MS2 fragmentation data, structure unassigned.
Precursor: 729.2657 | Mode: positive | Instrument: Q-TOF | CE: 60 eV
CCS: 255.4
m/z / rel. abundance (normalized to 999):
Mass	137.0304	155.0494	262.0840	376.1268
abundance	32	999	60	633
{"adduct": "[2M+Na]+", "neutral_mass": "353.1376", "precursor_ion": "C38H38N6NaO8+", "formula": "C19H19N3O4", "smiles": "C1COCC(c2noc(COC)n2)N1C(=O)c1cccc2ccccc12", "name": "3-[5-(methoxymethyl)-1,2,4-oxadiazol-3-yl]-4-(naphthalene-1-carbonyl)morpholine"}
